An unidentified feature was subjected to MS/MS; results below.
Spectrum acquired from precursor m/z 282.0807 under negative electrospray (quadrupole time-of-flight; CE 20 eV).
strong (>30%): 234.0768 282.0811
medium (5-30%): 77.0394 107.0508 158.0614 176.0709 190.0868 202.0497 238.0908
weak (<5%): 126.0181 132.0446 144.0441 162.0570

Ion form [M-H]-; neutral M computed as 282.0807 + 1.0073 = 283.0880.
28 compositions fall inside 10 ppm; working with C13H17NO4S (+0.5 ppm; RDBE 6).
Fragment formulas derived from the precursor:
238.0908 C12H16NO2S-, loss of carbon dioxide (CO2)
234.0768 C12H12NO4-, loss of methanethiol (CH4S)
202.0497 C11H8NO3-, loss of C2H8OS
190.0868 C11H12NO2-, loss of C2H4O2S
176.0709 C10H10NO2-, loss of C3H6O2S
158.0614 C10H8NO-, loss of C3H8O3S
132.0446 C8H6NO-, loss of C5H10O3S
107.0508 C7H7O-, loss of C6H9NO3S
77.0394 C6H5-, loss of C7H11NO4S
Substructure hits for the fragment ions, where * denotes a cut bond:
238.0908 *C(CCSC)NC(=O)c1ccccc1OC
234.0768 *CCC(NC(=O)c1ccccc1OC)C(=O)O
190.0868 *CCC(*)NC(=O)c1ccccc1OC
176.0709 *CC(*)NC(=O)c1ccccc1OC
Hit: 2-[(2-methoxyphenyl)formamido]-4-(methylsulfanyl)butanoic acid, C13H17NO4S, COc1ccccc1C(=O)NC(CCSC)C(=O)O
